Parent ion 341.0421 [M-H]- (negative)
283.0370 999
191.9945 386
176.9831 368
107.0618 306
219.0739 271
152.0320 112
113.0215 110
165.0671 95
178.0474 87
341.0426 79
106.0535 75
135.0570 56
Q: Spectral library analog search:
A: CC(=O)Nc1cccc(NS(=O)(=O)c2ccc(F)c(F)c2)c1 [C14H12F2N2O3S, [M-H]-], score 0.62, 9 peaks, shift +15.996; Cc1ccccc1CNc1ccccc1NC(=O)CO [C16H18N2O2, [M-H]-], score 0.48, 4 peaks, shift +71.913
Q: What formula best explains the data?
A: C14H12F2N2O4S
Q: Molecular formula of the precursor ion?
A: C14H11F2N2O4S-
Q: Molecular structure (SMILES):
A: O=C(CO)Nc1cccc(NS(=O)(=O)c2ccc(F)c(F)c2)c1
Q: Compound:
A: N-[3-(3,4-difluorobenzenesulfonamido)phenyl]-2-hydroxyacetamide
Q: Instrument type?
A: Bruker timsTOF Pro 2
Q: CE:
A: 40 eV
Q: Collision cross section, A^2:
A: 171.9
